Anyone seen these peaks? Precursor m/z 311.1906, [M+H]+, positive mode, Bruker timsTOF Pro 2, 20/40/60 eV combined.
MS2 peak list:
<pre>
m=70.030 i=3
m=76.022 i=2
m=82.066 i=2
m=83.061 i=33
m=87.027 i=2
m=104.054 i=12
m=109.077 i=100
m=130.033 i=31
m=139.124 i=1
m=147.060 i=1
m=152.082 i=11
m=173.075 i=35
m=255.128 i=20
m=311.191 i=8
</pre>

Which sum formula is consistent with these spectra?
C15H26N4OS
Structural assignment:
Cc1nn(C(C)(C)C)cc1C(C)NC(=O)N1CCSCC1
